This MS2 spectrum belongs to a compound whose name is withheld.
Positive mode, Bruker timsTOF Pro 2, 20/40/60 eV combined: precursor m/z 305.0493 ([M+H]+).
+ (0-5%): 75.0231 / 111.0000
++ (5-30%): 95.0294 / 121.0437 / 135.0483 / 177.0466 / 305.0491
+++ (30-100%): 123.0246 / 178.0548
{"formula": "C15H10ClFN2O2", "smiles": "o1c(COc2ccccc2Cl)nnc1-c1ccccc1F", "name": "2-[(2-chlorophenoxy)methyl]-5-(2-fluorophenyl)-1,3,4-oxadiazole"}
